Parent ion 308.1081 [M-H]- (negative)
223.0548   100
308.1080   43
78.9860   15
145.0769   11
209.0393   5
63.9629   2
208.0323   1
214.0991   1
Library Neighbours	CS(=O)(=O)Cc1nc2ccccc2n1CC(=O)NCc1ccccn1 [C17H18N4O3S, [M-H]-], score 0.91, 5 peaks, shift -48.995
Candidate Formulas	C22H15NO (0.0 ppm), C14H19N3O3S (+2.1 ppm), C17H15F4N (+4.3 ppm), C9H20ClN7OS (+4.9 ppm), C9H19F4N3O2S (+6.4 ppm); 37 CHNOPSFCl formulas within 10 ppm
Formula	C14H19N3O3S
Fragments	223.0548 C10H11N2O2S-, 145.0769 C9H9N2-, 78.9860 CH3O2S-
Rdbe	7
Smiles	CC(C)NC(=O)Cn1c(CS(C)(=O)=O)nc2ccccc21
Name	2-[2-(methanesulfonylmethyl)-1H-1,3-benzodiazol-1-yl]-N-(propan-2-yl)acetamide
Instrument	Bruker timsTOF Pro 2
Collision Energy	20 eV
Ccs	169.5
